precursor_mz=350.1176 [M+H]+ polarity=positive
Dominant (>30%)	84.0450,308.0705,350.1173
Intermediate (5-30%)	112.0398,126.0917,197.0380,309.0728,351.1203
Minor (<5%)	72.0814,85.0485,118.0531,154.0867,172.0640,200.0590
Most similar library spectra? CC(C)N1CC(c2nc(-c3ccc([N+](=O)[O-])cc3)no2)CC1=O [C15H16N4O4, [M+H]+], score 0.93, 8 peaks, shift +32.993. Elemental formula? C16H19N3O4S. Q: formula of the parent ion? C16H20N3O4S+. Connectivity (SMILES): CC(C)N1CC(c2nc(-c3ccc(S(C)(=O)=O)cc3)no2)CC1=O. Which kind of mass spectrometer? Bruker timsTOF Pro 2. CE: 20/40/60 eV combined. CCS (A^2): 194.9.
